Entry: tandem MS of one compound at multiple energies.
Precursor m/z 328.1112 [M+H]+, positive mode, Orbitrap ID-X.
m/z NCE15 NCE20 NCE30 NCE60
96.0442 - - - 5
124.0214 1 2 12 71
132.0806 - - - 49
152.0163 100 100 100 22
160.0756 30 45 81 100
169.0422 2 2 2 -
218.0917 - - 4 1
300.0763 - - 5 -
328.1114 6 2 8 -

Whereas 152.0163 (C7H6NOS+) is the most intense fragment under gentle conditions, 160.0756 (C10H10NO+) prevails under harsh ones.
{"fragments": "160.0756 C10H10NO+; 152.0163 C7H6NOS+; 132.0806 C9H10N+; 124.0214 C6H6NS+", "formula": "C17H17N3O2S", "smiles": "O=C(CSc1ccccn1)NCc1ccc2c(c1)CCC(=O)N2", "name": "N-[(2-oxo-1,2,3,4-tetrahydroquinolin-6-yl)methyl]-2-(pyridin-2-ylsulfanyl)acetamide"}
